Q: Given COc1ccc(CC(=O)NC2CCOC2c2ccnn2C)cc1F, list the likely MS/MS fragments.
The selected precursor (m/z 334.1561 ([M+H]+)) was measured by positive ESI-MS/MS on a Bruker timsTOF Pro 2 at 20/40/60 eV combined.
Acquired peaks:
77.0394(4)
83.0611(7) <C4H7N2+>
86.0608(7) <C4H8NO+>
95.0614(7)
96.0382(2)
105.0352(5)
109.0425(4)
109.0770(5)
121.0768(4)
123.0585(2) <C8H8F+>
123.0929(3)
133.0770(6)
138.1035(14)
139.0565(74) <C8H8FO+>
150.1036(31)
151.0886(40)
168.1142(100)
252.1036(20) <C13H15FNO3+>
316.1463(9) <C17H19FN3O2+>
334.1562(83) <C17H21FN3O3+>
Collision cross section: 178.9
